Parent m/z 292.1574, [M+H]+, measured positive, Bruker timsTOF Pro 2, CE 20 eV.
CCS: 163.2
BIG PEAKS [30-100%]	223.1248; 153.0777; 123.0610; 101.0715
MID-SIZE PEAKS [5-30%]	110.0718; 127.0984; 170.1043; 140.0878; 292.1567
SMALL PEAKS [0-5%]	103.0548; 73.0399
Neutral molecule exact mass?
291.1495
Molecular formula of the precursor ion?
C14H19FN5O+
MS2 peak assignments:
223.1248 C12H16FN2O+; 153.0777 C6H9N4O+; 123.0610 C8H8F+
Note: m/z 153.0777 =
C6H9N4O+
Q: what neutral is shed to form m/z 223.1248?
C2H3N3
Proposed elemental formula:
C14H18FN5O
rdbe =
8
functional_groups:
urea, benzene ring, aryl fluoride
Structure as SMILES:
C(CCNC(=O)NC(C)c1ccccc1F)n1cncn1
Identify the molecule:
1-[1-(2-fluorophenyl)ethyl]-3-[3-(1H-1,2,4-triazol-1-yl)propyl]urea
